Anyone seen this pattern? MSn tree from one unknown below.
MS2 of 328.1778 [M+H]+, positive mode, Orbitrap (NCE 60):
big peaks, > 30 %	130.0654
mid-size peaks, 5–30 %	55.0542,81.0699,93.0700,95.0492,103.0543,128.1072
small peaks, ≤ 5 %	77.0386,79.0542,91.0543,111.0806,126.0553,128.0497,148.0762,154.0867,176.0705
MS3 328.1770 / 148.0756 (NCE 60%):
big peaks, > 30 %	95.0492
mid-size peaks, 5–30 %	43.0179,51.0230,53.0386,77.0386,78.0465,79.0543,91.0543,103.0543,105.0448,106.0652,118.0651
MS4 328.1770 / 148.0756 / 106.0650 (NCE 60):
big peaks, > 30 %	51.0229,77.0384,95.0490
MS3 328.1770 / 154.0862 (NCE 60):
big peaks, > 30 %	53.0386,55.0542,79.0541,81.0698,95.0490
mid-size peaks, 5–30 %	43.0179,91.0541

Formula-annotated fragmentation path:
C17H22N5O2+, minus C8H12N4O gives C9H10NO+, minus C2H2O gives C7H8N+
C17H22N5O2+, minus C9H10N4 gives C8H12NO2+
Q: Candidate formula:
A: C17H21N5O2
Q: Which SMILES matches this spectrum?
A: O=C(NCc1cn(-c2ccccc2)nn1)N1CCC2(CCOC2)C1
